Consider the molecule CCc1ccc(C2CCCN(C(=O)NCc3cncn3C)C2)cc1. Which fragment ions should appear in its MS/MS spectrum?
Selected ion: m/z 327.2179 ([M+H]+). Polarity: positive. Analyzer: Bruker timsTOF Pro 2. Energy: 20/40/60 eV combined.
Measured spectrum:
83.0612 / 7 <C4H7N2+>
95.0611 / 15 <C5H7N2+>
96.0686 / 9 <C5H8N2+>
119.0862 / 3 <C9H11+>
138.0668 / 100 <C6H8N3O+>
190.1596 / 8 <C13H20N+>
327.2192 / 58 <C19H27N4O+>
